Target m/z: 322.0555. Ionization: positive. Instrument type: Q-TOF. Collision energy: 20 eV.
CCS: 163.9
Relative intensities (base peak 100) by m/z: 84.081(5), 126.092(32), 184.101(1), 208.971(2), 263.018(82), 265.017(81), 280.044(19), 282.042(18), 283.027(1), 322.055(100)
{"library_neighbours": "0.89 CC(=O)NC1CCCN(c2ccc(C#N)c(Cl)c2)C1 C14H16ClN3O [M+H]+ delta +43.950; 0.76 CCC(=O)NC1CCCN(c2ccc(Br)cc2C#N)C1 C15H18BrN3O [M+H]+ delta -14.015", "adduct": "[M+H]+", "formula": "C14H16BrN3O", "fragments": "280.044 C12H15BrN3+; 263.018 C12H12BrN2+; 126.092 C7H12NO+", "diagnostic_ions": "84.081 = tetrahydropyridinium (piperidine type)", "rdbe": "8", "smiles": "CC(=O)NC1CCCN(c2ccc(Br)cc2C#N)C1"}
